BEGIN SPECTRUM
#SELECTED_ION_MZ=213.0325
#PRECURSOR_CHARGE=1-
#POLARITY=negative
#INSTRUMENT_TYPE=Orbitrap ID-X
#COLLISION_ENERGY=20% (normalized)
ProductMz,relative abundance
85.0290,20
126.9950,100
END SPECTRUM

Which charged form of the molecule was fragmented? [M-H]-. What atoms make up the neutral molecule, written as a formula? C10H11ClO3. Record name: clofibric acid. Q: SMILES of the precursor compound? CC(C)(Oc1ccc(Cl)cc1)C(=O)O.
